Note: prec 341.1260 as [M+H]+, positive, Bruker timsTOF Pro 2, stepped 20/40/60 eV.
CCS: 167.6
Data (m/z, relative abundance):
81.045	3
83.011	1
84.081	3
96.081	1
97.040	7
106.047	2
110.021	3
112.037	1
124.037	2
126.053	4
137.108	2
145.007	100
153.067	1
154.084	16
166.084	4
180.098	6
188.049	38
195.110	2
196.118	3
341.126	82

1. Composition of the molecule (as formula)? C12H19F3N4O2S
2. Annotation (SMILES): Cn1cc(S(=O)(=O)N2CCN(CC(F)(F)F)CC2(C)C)cn1
